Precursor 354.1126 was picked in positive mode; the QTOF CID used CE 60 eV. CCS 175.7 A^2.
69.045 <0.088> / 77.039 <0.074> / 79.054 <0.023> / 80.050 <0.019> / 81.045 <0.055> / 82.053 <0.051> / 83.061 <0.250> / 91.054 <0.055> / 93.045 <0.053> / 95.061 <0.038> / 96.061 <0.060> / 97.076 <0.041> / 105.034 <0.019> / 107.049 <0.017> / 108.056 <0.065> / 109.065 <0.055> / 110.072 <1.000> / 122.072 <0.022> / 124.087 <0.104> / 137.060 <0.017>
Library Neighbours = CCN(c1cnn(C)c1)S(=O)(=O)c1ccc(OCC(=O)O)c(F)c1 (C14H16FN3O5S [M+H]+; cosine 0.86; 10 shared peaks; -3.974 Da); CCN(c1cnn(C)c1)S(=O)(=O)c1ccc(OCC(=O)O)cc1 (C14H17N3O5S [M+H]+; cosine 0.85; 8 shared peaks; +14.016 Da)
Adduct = [M+H]+
Formula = C15H19N3O5S
Diagnostic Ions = 91.054 = benzyl/tropylium; 77.039 = phenyl
Smiles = O(C)c1ccc(S(=O)(=O)N(CC)c2cnn(C)c2)cc1CC(=O)O
